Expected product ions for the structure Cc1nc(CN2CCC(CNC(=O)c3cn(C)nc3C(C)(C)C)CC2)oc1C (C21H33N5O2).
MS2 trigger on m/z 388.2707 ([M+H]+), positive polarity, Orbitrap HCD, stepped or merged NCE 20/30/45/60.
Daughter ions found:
strong (>30%): 165.1023 [C9H13N2O+]
medium (5-30%): 388.2697 [C21H34N5O2+] 291.2184 [C16H27N4O+] 110.0599 [C6H8NO+] 112.1119 [C7H14N+]
weak (<5%): 98.0962 [C6H12N+] 123.0552 [C6H7N2O+] 147.0917 [C9H11N2+]
